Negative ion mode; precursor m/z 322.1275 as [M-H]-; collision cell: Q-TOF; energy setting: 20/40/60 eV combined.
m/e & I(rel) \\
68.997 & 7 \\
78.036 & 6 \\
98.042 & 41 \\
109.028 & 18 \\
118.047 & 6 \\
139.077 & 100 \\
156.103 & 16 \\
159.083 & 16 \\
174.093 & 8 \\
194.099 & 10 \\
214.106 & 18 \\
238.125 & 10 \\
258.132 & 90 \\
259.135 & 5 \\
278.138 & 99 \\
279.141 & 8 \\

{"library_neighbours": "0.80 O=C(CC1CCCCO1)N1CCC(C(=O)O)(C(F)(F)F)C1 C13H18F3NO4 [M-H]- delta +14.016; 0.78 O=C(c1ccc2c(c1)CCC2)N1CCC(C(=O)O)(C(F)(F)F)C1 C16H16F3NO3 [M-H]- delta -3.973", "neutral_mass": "323.1344", "candidate_formulas": "C14H20F3NO4 (+1.0 ppm), C12H25N3O3S2 (+3.2 ppm), C9H21ClF3N5O2 (+3.7 ppm), C12H17F4N5O (-6.6 ppm), C14H26ClNO3S (+8.0 ppm); 37 CHNOPSFCl formulas within 10 ppm", "formula": "C14H20F3NO4", "groups": "carboxylic acid; amide; pyrrolidine; trifluoromethyl", "smiles": "CC1OC(C)C(C(=O)N2CCC(C(=O)O)(C(F)(F)F)C2)C1C"}
